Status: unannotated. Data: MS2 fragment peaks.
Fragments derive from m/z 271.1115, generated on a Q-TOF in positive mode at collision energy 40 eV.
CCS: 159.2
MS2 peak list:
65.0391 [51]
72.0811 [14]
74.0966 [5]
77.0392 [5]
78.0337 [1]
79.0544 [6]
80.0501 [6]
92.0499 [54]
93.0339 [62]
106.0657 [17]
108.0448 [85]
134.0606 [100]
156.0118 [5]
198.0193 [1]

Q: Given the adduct [M+H]+, what is the neutral mass? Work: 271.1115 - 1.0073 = 270.1042 Da.
28 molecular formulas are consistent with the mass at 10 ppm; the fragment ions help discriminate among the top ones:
C10H12F2N6O +0.6 ppm, 100%
C12H18N2O3S +1.5 ppm, 100%
C12H16ClFN4 -2.0 ppm, 99%
C13H11FN6 +4.8 ppm, 100%
C10H15FN6S -7.7 ppm, 99%
Peak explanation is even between C12H18N2O3S and C13H11FN6. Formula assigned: C12H18N2O3S (+1.5 ppm, RDBE 5).
Main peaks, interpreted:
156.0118 C6H6NO2S+, loss of C6H13NO
134.0606 C8H8NO+, loss of C4H11NO2S
106.0657 C7H8N+, loss of C5H11NO3S
92.0499 C6H6N+, loss of C6H13NO3S
79.0544 C6H7+, loss of C6H12N2O3S
77.0392 C6H5+, loss of C6H14N2O3S; phenyl
74.0966 C4H12N+, loss of C8H7NO3S
72.0811 C4H10N+, loss of C8H9NO3S
Everything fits N-[4-(diethylsulfamoyl)phenyl]acetamide, C12H18N2O3S, SMILES CCN(CC)S(=O)(=O)c1ccc(NC(C)=O)cc1.
